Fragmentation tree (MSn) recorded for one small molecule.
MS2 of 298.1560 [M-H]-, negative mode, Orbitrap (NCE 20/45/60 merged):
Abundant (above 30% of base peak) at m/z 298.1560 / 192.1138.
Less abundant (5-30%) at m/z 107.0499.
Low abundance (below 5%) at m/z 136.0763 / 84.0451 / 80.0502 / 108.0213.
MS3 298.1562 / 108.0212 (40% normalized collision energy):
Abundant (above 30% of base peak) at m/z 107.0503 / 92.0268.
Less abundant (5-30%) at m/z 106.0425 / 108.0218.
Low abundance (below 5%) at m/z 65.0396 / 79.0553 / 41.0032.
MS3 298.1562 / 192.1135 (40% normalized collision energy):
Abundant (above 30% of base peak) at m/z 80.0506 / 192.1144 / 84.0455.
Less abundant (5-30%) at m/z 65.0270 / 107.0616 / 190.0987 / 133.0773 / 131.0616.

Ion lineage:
C17H20N3O2-, minus C7H6O gives C10H14N3O-
Neutral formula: C17H21N3O2
SMILES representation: c1ccc(CN(C)C(=O)C2CCc3cnn(C)c3C2)cc1O
